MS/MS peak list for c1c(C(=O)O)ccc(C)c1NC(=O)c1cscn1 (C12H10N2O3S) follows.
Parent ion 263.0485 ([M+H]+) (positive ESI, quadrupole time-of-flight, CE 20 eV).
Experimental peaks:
mz,intensity,formula
134.061,999,C8H8NO+
111.986,754,C4H2NOS+
245.038,403,C12H9N2O2S+
263.049,90,C12H11N2O3S+
106.066,71,C7H8N+
